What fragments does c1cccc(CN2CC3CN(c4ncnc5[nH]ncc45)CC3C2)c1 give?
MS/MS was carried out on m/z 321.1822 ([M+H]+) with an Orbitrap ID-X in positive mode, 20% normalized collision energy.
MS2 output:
>30%: [321.1820]
5-30%: [91.0537]
